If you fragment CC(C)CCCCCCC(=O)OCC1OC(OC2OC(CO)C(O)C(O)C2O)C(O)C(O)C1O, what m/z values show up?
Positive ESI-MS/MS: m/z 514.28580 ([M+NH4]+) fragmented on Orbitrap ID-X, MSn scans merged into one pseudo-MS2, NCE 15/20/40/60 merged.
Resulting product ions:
large (over 30%): 317.19606 | medium (5 to 30%): 69.03336, 69.06975, 71.08542, 81.03338, 81.06976, 85.02826, 95.08544, 97.02833, 127.03889, 145.04959, 299.18572
